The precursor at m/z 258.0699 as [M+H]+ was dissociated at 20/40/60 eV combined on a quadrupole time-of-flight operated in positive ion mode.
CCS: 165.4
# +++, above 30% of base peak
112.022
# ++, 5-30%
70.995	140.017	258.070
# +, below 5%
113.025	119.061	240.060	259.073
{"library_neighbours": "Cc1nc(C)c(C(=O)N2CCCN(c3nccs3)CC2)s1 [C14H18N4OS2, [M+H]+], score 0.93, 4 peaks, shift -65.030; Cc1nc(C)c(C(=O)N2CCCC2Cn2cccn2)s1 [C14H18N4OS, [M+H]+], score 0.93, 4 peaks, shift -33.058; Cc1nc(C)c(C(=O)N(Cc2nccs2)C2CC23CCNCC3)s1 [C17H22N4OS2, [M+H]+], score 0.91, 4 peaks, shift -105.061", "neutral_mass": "257.0623", "formula": "C13H11N3OS", "fragments": "140.017 C6H6NOS+; 112.022 C5H6NS+", "groups": "amide; nitrile; benzene ring; thiazole", "smiles": "Cc1nc(CC(=O)Nc2ccc(C#N)cc2)cs1"}
